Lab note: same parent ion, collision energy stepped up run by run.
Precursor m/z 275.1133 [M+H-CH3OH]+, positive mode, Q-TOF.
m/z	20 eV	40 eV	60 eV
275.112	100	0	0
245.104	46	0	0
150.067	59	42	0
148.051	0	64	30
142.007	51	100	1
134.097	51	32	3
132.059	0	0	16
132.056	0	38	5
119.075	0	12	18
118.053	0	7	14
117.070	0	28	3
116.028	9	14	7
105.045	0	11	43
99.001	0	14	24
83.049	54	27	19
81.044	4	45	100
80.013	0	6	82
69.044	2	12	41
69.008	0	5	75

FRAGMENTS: 245.104 C12H13N4O2+, 150.067 C7H8N3O+, 148.051 C7H6N3O+, 132.056 C7H6N3+, 118.053 C7H6N2+, 105.045 C6H5N2+, 83.049 C5H7O+, 81.044 C4H5N2+
FORMULA: C14H18N4O4
SMILES: COC1CCOCC1NC(=O)c1cc(Cn2cccn2)on1
